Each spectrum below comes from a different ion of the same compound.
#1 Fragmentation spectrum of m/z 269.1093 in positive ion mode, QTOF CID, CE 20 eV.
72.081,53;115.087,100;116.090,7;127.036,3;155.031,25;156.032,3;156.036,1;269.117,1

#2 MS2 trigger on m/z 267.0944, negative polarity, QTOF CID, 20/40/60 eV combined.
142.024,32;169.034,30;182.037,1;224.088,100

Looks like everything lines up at 268.1020 from 269.1093 as [M+H]+, 268.1017 from 267.0944 as [M-H]- neutral.
What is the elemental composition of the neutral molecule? C13H14F2N2O2
Assign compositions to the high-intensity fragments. from the [M+H]+ precursor, 155.031 C8H5F2O+, 127.036 C7H5F2+, 115.087 C5H11N2O+, 72.081 C4H10N+
Annotated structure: C=C(C)CNC(=O)NC1COc2cc(F)cc(F)c21
